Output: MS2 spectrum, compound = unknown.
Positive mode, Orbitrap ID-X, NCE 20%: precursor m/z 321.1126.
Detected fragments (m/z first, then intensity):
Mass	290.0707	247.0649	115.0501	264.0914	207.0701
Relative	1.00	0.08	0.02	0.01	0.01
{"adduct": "[M+H]+", "neutral_mass": "320.1055", "precursor_ion": "C13H17N6O2S+", "fragments": "290.0707 C12H12N5O2S+; 247.0649 C11H11N4OS+", "neutral_losses": "CH5N (methylamine) to 290.0707", "formula": "C13H16N6O2S", "rdbe": "9", "groups": "amide; imide; urea; thioether; benzene ring", "smiles": "CNC(=O)NC(=O)CSc1nnc(-c2ccc(C)cc2)n1N"}
